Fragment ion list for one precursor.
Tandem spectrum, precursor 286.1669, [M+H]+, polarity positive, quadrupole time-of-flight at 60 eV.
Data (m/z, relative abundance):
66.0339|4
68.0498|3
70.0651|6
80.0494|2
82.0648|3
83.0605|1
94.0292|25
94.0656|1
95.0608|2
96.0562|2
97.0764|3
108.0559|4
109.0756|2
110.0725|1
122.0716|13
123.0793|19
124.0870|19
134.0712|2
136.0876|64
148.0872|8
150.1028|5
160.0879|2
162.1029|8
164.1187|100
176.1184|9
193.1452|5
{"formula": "C15H19N5O", "smiles": "O=C(c1ccc[nH]1)N1CCCC(c2nnc3n2CCC3)C1", "name": "1-(1H-pyrrole-2-carbonyl)-3-{5H,6H,7H-pyrrolo[2,1-c][1,2,4]triazol-3-yl}piperidine"}
